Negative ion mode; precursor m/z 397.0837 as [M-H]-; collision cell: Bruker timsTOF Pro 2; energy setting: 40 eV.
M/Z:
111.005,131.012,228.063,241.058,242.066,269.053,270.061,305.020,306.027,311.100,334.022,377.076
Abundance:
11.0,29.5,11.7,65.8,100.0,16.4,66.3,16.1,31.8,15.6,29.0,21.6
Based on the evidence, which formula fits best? C18H17F3N2O3S. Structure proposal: O=C1CCc2cc(NS(=O)(=O)c3c(F)cc(F)cc3F)ccc2N1CCC. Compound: 2,4,6-trifluoro-N-(2-oxo-1-propyl-1,2,3,4-tetrahydroquinolin-6-yl)benzene-1-sulfonamide.
